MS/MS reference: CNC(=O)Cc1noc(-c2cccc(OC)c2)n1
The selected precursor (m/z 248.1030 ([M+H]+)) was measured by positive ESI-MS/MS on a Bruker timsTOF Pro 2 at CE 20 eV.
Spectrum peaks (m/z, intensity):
{"ms2": [[135.045,100],[230.093,77],[191.082,60],[248.104,32],[189.067,25],[217.061,16]]}
CCS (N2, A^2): 153.7
